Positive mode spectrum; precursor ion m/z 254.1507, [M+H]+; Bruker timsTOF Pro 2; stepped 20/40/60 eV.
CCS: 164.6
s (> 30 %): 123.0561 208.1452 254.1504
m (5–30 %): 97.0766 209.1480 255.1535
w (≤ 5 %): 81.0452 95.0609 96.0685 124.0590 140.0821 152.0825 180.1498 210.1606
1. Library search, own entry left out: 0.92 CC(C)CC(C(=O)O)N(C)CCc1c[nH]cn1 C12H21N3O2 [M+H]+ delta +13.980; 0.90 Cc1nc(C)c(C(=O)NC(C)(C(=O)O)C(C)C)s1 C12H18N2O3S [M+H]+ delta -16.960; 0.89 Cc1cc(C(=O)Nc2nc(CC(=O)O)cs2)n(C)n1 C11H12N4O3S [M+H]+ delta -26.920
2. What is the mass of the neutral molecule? 253.1426
3. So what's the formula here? C12H19N3O3
4. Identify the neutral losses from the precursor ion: CH2O2 (formic acid (or H2O + CO)) to 208.1452
5. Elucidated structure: CCCCC(NC(=O)c1cc(C)nn1C)C(=O)O
